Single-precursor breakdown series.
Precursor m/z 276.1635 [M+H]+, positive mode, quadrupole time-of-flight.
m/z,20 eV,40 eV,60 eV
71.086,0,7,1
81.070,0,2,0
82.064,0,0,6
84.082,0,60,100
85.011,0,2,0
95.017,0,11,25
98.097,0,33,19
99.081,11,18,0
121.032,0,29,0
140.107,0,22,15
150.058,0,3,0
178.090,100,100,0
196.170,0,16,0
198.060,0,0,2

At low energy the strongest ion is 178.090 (C7H16NO2S+), but at high energy 84.082 (C5H10N+) outgrows it.
formula: C13H25NO3S
smiles: CC(CS(C)(=O)=O)N(C(=O)CC(C)(C)C)C1CC1
